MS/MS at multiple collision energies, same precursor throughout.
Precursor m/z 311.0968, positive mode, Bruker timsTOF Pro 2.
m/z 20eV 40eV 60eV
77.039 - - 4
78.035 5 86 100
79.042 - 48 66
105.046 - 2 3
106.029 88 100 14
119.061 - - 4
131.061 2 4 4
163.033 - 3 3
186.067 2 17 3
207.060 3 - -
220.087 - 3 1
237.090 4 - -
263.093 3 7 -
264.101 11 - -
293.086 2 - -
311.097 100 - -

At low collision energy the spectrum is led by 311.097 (C16H15N4OS+); at high energy, 78.035 (C5H4N+) takes over.
ADDUCT: [M+H]+
FORMULA: C16H14N4OS
SMILES: CSc1cnn(-c2ccccc2)c1NC(=O)c1cccnc1
